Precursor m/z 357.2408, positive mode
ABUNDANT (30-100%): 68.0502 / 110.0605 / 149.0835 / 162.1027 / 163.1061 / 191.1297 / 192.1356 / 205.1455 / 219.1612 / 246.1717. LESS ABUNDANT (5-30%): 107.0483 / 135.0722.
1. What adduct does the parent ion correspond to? [M+H]+
2. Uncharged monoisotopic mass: 356.2325
3. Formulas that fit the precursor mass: C16H29FN6O2 (-0.2 ppm), C19H28N6O (+3.0 ppm), C21H34F2S (-3.9 ppm), C20H33FO4 (-7.8 ppm); 26 CHNOPSFCl formulas within 10 ppm
4. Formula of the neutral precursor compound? C19H28N6O
5. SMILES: c1(N2CCCCC2)nccc(N2CCN(Cc3c(C)noc3C)CC2)n1
6. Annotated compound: 4-{4-[(3,5-dimethyl-1,2-oxazol-4-yl)methyl]piperazin-1-yl}-2-(piperidin-1-yl)pyrimidine
7. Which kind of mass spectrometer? Bruker timsTOF Pro 2
8. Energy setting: 60 eV
9. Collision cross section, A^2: 197.6
